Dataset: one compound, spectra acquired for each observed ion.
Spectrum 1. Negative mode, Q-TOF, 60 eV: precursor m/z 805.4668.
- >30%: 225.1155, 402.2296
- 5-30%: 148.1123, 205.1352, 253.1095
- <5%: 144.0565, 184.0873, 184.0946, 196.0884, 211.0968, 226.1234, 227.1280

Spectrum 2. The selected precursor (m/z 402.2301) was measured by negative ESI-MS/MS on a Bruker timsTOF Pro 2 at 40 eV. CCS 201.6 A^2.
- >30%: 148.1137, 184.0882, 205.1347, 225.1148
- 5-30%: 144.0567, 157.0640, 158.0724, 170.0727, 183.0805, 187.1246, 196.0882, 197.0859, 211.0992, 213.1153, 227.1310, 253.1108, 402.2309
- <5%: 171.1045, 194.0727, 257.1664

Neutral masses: 403.2370 from 805.4668 as [2M-H]-; 403.2374 from 402.2301 as [M-H]-.
{"formula": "C24H29N5O", "fragments": "from the [M-H]- precursor, 225.1148 C13H13N4-, 205.1347 C12H17N2O-, 187.1246 C12H15N2-, 184.0882 C11H10N3-, 148.1137 C10H14N-", "smiles": "CCc1cccc(CC)c1NC(=O)CN1CCCC1c1nc(-c2ccccc2)n[nH]1", "name": "N-(2,6-diethylphenyl)-2-[2-(3-phenyl-1H-1,2,4-triazol-5-yl)pyrrolidin-1-yl]acetamide"}
